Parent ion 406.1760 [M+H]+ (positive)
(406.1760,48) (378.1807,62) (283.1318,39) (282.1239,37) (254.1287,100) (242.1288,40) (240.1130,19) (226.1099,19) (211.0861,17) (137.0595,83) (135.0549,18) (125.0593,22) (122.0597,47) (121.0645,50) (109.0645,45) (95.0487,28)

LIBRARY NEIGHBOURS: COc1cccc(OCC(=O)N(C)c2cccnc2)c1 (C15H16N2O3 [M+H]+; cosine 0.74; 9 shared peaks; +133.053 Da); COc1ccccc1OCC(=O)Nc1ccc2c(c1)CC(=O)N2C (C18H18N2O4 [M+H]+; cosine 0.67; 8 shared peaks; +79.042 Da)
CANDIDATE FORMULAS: C23H23N3O4 (-0.3 ppm), C20H27ClF3NO2 (+1.2 ppm), C16H20FN9O3 (+3.5 ppm); 60 CHNOPSFCl formulas within 5 ppm
FORMULA: C23H23N3O4
GROUPS: amide; methoxy; nitrile; benzene ring
NAME: N-[3-cyano-1-(4-methoxyphenyl)-4,5-dimethyl-1H-pyrrol-2-yl]-2-(4-methoxyphenoxy)acetamide
SMILES: COc1ccc(OCC(=O)Nc2c(C#N)c(C)c(C)n2-c2ccc(OC)cc2)cc1
INSTRUMENT: Orbitrap ID-X
COLLISION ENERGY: NCE 20/30/60 merged
